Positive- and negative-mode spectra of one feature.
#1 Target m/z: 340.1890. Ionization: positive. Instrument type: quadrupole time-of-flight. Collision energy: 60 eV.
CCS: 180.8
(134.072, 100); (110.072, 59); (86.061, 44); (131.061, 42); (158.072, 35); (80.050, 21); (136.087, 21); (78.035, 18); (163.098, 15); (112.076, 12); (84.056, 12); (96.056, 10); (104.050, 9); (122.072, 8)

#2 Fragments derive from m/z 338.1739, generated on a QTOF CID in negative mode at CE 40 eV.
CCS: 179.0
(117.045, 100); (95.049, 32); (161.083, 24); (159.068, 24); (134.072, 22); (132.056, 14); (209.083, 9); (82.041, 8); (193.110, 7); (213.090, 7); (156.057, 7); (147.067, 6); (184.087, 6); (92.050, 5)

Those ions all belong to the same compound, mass 339.1817 from 340.1890 as [M+H]+, 339.1812 from 338.1739 as [M-H]-.
formula	C17H21N7O
fragments	from the [M-H]- precursor, 161.083 C8H9N4-, 159.068 C8H7N4-, 134.072 C7H8N3-, 117.045 C7H5N2-, 95.049 C6H7O-
smiles	COC1CC(c2nc(C)n[nH]2)N(Cc2ncnn2-c2ccccc2)C1
name	5-{[(2S,4R)-4-methoxy-2-(3-methyl-1H-1,2,4-triazol-5-yl)pyrrolidin-1-yl]methyl}-1-phenyl-1H-1,2,4-triazole
